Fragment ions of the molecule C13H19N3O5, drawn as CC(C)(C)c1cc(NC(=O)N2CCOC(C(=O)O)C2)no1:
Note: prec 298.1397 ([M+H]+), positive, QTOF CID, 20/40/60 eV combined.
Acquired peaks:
- S (over 30%): 86.061,132.066,167.082,298.141
- M (5 to 30%): 130.050,141.103,252.135
- W (up to 5%): 84.045
